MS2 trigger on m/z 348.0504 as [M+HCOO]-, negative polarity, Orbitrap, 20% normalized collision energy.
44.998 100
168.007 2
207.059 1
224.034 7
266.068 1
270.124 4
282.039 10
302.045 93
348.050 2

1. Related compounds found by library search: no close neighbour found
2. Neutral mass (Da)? 303.0534
3. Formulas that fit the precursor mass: C12H18NO2PS2 (+1.8 ppm), C16H11F2NOS (-2.5 ppm), C10H11ClFN5O3 (-4.1 ppm), C7H10F4N5O2P (+4.5 ppm); 32 CHNOPSFCl formulas within 5 ppm
4. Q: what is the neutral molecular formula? C10H11ClFN5O3
5. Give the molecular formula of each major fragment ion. 302.045 C10H10ClFN5O3-; 282.039 C10H9ClN5O3-
6. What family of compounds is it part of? Purine nucleosides / Purine 2-deoxyribonucleosides
7. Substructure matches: alcohol, imidazole, pyrimidine, aryl chloride
8. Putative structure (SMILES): Nc1nc(Cl)nc2c1ncn2C1OC(CO)C(O)C1F
9. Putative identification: Clofarabine
